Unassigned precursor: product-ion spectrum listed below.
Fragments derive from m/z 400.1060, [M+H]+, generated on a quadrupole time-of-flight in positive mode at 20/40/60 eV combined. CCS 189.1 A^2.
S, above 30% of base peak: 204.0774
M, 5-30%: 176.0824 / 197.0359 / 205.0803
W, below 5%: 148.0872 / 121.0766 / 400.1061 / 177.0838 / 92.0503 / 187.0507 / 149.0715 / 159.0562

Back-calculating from [M+H]+, 400.1060 - 1.0073 yields a neutral mass of 399.0987 Da.
We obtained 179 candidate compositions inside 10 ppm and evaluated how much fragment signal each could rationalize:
C15H15F2N5O6 -0.8 ppm, 100%
C19H18N3O5P +0.8 ppm, 100%
C11H11F6N9O -0.9 ppm, 100%
C18H14FN5O5 +2.1 ppm, 100%
C16H16F3N5O2S +2.6 ppm, 100%
Spectrum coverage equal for C16H16F3N5O2S and C15H15F2N5O6. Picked C16H16F3N5O2S, +2.6 ppm, RDBE 10.
Taking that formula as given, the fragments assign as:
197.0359 C6H8F3N2S+, loss of C10H9N3O2
148.0872 C8H10N3+, loss of C8H7F3N2O2S
Candidate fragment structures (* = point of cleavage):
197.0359 *N(CC(F)(F)F)c1nc(C)cs1
With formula C16H16F3N5O2S, the structure that explains the spectrum is C(F)(F)(F)CN(C(=O)Cc1c(C)nc2cc(=O)[nH]n2c1C)c1nc(C)cs1.
